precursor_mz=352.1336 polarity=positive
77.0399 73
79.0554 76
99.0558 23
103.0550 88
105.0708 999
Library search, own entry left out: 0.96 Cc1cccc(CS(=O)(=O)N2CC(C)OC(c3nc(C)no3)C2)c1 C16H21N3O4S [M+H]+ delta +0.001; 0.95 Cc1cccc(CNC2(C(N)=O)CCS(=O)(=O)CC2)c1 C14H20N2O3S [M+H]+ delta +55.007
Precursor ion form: [M+H]+
What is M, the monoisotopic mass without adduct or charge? 351.1253
Assigned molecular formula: C16H21N3O4S
Signature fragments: 77.0399 = phenyl
Canonical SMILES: C1CN(S(=O)(=O)CCc2ccccc2)CC(c2nnc(CC)o2)O1
Compound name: 2-(5-ethyl-1,3,4-oxadiazol-2-yl)-4-(2-phenylethanesulfonyl)morpholine
Instrument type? Bruker timsTOF Pro 2
Energy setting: 40 eV
Collision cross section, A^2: 177.2
